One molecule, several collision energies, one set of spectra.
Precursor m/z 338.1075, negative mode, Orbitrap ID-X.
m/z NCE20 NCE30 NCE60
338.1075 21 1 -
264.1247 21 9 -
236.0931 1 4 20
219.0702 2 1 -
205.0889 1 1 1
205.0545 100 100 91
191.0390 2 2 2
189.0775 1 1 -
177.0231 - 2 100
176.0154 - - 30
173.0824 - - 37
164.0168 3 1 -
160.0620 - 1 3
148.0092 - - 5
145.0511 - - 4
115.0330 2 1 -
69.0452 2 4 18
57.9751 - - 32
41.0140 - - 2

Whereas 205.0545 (C9H9N4S-) is the most intense fragment under gentle conditions, 177.0231 (C7H5N4S-) prevails under harsh ones.
Anyone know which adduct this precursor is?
[M-H]-
Major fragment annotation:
205.0545 C9H9N4S-; 177.0231 C7H5N4S-; 173.0824 C9H9N4-; 57.9751 CNS-
Deduce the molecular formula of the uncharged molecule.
C17H17N5OS
Molecular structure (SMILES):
CCn1c(SCC(=O)Nc2ccccc2)nnc1-c1cccnc1
